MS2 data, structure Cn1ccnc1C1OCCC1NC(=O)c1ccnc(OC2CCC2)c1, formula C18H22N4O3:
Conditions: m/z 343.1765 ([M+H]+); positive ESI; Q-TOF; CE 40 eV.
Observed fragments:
mass/charge | rel_int | annotation
325.167 | 0.32 | C18H21N4O2+
297.135 | 0.16 | C16H17N4O2+
272.132 | 0.35 | 
271.120 | 0.94 | C14H15N4O2+
253.109 | 0.26 | C14H13N4O+
218.093 | 0.39 | 
176.072 | 0.52 | C10H10NO2+
151.087 | 1.00 | C8H11N2O+
150.103 | 0.24 | C8H12N3+
149.095 | 0.12 | 
148.086 | 0.37 | C8H10N3+
133.077 | 0.12 | C8H9N2+
123.092 | 0.34 | C7H11N2+
123.056 | 0.17 | C6H7N2O+
122.024 | 0.70 | C6H4NO2+
121.076 | 0.10 | C7H9N2+
109.077 | 0.12 | C6H9N2+
109.040 | 0.09 | C5H5N2O+
94.029 | 0.14 | C5H4NO+
83.061 | 0.15 | C4H7N2+
CCS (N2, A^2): 191.7
